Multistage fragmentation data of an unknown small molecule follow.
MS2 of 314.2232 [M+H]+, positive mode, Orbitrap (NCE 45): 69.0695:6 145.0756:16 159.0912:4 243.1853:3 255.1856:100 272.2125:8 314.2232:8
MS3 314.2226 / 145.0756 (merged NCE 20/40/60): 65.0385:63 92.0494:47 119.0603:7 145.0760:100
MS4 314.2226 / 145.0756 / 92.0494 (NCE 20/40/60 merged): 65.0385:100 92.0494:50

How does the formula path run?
C19H28N3O+, minus C10H19NO gives C9H9N2+, minus C3H3N gives C6H6N+
1. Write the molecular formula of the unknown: C19H27N3O
2. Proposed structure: N(CCc1nc2ccccc2n1CCC1CCCCC1)C(C)=O
